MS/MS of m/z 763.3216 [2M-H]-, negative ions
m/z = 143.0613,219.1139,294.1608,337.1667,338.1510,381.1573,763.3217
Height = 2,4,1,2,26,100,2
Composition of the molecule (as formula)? C20H22N4O4. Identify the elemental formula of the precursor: C40H43N8O8-. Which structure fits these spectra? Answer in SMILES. NC(=O)c1cc(C(=O)N2C(C(=O)O)CC3CCCCC32)nn1-c1ccccc1. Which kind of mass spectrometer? Bruker timsTOF Pro 2. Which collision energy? stepped 20/40/60 eV. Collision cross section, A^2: 259.1.
